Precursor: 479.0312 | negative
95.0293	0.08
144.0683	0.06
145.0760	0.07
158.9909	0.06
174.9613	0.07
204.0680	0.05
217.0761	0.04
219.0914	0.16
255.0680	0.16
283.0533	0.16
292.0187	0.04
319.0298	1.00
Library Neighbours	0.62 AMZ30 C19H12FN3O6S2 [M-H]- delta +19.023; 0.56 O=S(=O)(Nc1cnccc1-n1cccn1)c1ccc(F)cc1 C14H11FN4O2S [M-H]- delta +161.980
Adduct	[M-H]-
Formula	C21H18ClFN2O4S2
Precursor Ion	C21H17ClFN2O4S2-
Smiles	O=S(=O)(Nc1ccc2c(c1)N(S(=O)(=O)c1ccc(F)cc1)CCC2)c1ccccc1Cl
Instrument	Orbitrap ID-X
Collision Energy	NCE 60
